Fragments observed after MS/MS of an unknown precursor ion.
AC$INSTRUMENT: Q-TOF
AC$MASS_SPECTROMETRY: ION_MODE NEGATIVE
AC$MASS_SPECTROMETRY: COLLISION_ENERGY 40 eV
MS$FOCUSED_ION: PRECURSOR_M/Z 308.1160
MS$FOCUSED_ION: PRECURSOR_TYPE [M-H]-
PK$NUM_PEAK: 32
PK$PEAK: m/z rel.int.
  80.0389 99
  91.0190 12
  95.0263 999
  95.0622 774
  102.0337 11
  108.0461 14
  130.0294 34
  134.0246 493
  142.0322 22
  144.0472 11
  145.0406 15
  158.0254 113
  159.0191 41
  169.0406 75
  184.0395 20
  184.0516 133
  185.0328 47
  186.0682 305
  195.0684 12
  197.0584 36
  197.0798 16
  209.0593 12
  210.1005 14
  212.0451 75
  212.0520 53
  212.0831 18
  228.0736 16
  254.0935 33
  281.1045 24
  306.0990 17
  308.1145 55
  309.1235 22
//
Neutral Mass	309.1226
Precursor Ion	C16H14N5O2-
Fragments	134.0246 C7H4NO2-, 95.0622 C5H7N2-, 95.0263 C4H3N2O-
Formula	C16H15N5O2
Rdbe	12
Groups	amide; benzene ring; pyrazole
Smiles	Cc1nn(C)cc1C(=O)Nc1cccc(Oc2cccnn2)c1
